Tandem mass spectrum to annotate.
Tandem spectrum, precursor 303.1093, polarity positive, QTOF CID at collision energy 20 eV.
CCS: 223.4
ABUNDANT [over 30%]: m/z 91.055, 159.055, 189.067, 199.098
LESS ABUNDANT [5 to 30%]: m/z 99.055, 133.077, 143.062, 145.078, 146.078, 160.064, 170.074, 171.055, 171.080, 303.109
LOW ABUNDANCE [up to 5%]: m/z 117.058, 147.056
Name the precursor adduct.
[M+H]+
Which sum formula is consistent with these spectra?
C14H14N4O4
Structure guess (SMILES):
c1(Cc2noc(Cn3nc(COC)oc3=O)n2)ccccc1
